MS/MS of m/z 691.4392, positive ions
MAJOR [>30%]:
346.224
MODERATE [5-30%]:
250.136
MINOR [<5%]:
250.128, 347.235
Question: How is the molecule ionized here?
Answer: [2M+H]+
Question: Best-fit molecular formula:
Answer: C18H27N5O2
Question: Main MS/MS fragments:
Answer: 346.224 C18H28N5O2+
Question: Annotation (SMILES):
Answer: COCCn1nnc2c1CC(c1nc(C(C)(C)C3CCC3)no1)CC2
Question: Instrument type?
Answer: Bruker timsTOF Pro 2
Question: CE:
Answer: 40 eV
Question: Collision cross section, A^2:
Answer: 269.6
